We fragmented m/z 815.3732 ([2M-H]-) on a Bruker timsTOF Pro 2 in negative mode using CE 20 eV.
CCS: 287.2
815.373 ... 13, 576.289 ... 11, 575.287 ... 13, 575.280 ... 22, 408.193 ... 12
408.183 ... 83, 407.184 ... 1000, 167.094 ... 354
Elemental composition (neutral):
C21H24N6O3
Formula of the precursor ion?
C42H47N12O6-
Deduced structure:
Cc1ccc(Oc2ccc(NC(=O)N3CCC(c4nc(=O)[nH][nH]4)CC3)cn2)cc1C
Best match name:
N-[6-(3,4-dimethylphenoxy)pyridin-3-yl]-4-(5-oxo-2,5-dihydro-1H-1,2,4-triazol-3-yl)piperidine-1-carboxamide
